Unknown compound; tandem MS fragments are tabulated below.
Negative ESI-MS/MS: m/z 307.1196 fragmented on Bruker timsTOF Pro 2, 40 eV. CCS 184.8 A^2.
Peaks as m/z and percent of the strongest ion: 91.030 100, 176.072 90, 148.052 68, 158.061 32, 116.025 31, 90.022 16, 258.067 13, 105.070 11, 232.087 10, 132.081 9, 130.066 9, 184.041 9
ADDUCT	[M-H]-
NEUTRAL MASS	308.1273
PRECURSOR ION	C17H15N4O2-
FRAGMENTS	158.061 C10H8NO-; 148.052 C7H6N3O-; 116.025 C6H2N3-; 91.030 C5H3N2-; 90.022 C5H2N2-
FORMULA	C17H16N4O2
RDBE	12
GROUPS	amide; nitrile; benzene ring
SMILES	c1(C#N)c[nH]c(C(=O)N2Cc3ccccc3CC2C(=O)NC)c1
